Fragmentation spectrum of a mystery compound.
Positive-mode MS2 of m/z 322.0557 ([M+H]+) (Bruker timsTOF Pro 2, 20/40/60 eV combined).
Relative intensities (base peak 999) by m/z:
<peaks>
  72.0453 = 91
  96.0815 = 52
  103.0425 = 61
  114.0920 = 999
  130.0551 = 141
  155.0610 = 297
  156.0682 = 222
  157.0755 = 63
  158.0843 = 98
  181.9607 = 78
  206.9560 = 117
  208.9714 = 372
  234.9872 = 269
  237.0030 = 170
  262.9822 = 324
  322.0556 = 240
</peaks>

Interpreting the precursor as [M+H]+ gives M = 322.0557 - 1.0073, i.e. 321.0484 Da.
The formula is C14H16BrN3O (+2.3 ppm, RDBE 8).
Interpretation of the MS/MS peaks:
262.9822 C11H8BrN2O+, loss of C3H9N
234.9872 C10H8BrN2+, loss of C4H9NO
208.9714 C8H6BrN2+, loss of C6H11NO
155.0610 C10H7N2+, loss of C4H10BrNO
114.0920 C6H12NO+, loss of C8H5BrN2
Pieces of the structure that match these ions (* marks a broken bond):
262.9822 *C(=O)C1CN(c2ccc(Br)cc2C#N)C1
234.9872 *C1CN(c2ccc(Br)cc2C#N)C1
155.0610 *c1ccc(N2CC(*)C2)c(C#N)c1
The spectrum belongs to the C14H16BrN3O compound CCCNC(=O)C1CN(c2ccc(Br)cc2C#N)C1.
